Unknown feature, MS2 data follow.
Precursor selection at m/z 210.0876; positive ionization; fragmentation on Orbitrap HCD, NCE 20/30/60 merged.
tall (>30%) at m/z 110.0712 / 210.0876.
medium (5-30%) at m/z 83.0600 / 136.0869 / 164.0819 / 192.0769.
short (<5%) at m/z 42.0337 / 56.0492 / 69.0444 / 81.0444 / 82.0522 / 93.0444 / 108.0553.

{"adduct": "[M+H]+", "formula": "C9H11N3O3", "smiles": "C(=O)(O)C1CC(=O)N(c2ccn(C)n2)C1"}
